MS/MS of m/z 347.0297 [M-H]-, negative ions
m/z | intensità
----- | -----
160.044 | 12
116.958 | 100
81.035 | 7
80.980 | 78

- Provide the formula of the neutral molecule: C13H17ClN2O3S2
- double_bond_equivalents: 6
- Structure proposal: S1(=O)(=O)CC(NC(=O)c2ccc(Cl)s2)C(N2CCCC2)C1
- Instrument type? Bruker timsTOF Pro 2
- Energy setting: 60 eV
- CCS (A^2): 187.1
